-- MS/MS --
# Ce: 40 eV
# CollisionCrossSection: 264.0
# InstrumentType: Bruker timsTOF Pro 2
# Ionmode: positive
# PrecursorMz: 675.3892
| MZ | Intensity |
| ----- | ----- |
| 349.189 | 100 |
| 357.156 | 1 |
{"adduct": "[2M+Na]+", "formula": "C20H26N2O2"}
